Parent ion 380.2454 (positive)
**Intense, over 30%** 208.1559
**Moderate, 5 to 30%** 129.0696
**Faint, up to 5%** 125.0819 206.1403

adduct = [M+H]+
formula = C22H29N5O
precursor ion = C22H30N5O+
smiles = O=C(CC1CCc2ccccc2C1)N1CCC(c2nnc3n2CCNC3)CC1
instrument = Orbitrap ID-X
collision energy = 45% (normalized)
